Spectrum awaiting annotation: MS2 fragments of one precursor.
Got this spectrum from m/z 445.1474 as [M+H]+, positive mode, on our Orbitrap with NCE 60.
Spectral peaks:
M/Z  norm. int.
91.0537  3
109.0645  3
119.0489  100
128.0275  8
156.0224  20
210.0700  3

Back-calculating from [M+H]+, 445.1474 - 1.0073 yields a neutral mass of 444.1401 Da.
Accurate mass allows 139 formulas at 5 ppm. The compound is C20H24N6O2S2 (-0.2 ppm, 12 rings plus double bonds).
The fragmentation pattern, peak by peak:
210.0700 C9H12N3OS+, loss of C11H13N3OS
156.0224 C5H6N3OS+, loss of C15H19N3OS
128.0275 C4H6N3S+, loss of C16H19N3O2S
119.0489 C8H7O+, loss of C12H18N6OS2
Matched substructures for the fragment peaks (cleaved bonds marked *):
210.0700 *C(=O)CSc1nnc(C(*)C(C)C)n1C
156.0224 *C(=O)CSc1nnc(*)n1C
128.0275 *CSc1nnc(*)n1C
119.0489 *C(=O)c1cccc(C)c1
Taken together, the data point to c1c(C)cccc1C(=O)NC(c1nnc(SCC(=O)Nc2nccs2)n1C)C(C)C (C20H24N6O2S2).
A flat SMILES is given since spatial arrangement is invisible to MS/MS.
